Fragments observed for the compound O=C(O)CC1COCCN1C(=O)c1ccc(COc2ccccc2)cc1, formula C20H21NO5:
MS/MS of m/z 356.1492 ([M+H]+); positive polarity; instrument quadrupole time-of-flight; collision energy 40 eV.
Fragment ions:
productMz = 89.0393 | height = 0.035 | ann = C7H5+
productMz = 90.0470 | height = 0.205 | ann = C7H6+
productMz = 118.0421 | height = 1.000 | ann = C8H6O+
productMz = 155.0860 | height = 0.041 | ann = C12H11+
productMz = 183.0812 | height = 0.061 | ann = C13H11O+
productMz = 211.0763 | height = 0.303 | ann = C14H11O2+
CCS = 190.0
